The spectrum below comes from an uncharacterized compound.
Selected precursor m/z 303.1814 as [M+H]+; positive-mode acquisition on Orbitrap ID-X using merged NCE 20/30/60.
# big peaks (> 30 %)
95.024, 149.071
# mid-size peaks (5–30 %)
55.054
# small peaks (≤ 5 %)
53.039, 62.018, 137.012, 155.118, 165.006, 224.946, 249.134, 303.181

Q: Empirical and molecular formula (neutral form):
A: C16H22N4O2
Q: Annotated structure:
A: c1(C(=O)N2CCCC3C(=O)N(C)CC32)cnn(C2CCC2)c1
